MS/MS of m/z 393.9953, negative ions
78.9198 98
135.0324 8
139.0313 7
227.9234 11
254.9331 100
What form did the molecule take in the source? [M-H]-. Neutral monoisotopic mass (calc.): 395.0036. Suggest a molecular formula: C16H15BrClN3O2. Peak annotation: 254.9331 C9H5BrClN2-, 78.9198 Br-. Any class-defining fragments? 78.9198 = bromide. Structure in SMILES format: O=C1CCC(CC(=O)Nc2ccc3c(Cl)ccc(Br)c3n2)CN1. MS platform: Bruker timsTOF Pro 2. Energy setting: 60 eV. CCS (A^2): 183.6.
